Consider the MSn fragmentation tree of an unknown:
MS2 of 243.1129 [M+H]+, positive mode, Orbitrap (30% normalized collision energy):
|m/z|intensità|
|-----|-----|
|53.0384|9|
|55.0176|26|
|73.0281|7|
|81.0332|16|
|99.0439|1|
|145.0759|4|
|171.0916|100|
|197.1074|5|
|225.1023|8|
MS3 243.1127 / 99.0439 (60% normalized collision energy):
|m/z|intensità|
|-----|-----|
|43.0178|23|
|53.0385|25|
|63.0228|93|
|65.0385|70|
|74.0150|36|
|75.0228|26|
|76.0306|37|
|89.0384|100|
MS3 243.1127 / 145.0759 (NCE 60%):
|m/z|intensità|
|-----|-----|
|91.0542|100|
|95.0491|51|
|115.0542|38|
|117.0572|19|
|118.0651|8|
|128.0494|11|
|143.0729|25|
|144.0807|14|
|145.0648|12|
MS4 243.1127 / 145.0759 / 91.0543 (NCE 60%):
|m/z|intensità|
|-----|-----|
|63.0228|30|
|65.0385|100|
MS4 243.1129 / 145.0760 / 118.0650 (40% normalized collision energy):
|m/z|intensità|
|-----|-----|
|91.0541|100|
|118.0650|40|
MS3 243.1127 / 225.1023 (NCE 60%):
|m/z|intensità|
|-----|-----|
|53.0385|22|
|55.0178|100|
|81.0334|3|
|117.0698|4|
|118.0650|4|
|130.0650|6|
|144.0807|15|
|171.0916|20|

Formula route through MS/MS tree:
C14H15N2O2+, minus C9H8N2 gives C5H7O2+
C14H15N2O2+, minus C5H6O2 gives C9H9N2+, minus C2H2N2 gives C7H7+
C14H15N2O2+, minus C5H6O2 gives C9H9N2+, minus CHN gives C8H8N+
C14H15N2O2+, minus H2O gives C14H13N2O+
Formula: C14H14N2O2
Smiles: O=C(O)C1CCC1n1cc(-c2ccccc2)cn1
